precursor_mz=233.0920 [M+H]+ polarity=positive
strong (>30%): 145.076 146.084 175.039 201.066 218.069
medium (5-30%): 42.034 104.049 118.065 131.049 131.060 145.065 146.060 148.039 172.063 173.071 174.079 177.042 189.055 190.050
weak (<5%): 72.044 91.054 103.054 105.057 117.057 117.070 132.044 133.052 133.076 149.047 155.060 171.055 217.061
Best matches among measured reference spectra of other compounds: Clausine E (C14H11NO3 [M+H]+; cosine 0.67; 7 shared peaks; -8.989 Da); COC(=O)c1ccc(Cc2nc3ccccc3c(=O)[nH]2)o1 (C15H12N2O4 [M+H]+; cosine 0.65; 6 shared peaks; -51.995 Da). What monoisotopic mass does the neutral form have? 232.0848. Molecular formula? C12H12N2O3. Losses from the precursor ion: CH3 (a methyl radical) to 218.069, CH4O (methanol) to 201.066. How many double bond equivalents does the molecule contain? 8. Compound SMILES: COc1ccc(C(=O)O)cc1-c1ccn(C)n1. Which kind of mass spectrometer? Orbitrap ID-X. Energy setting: NCE 60.
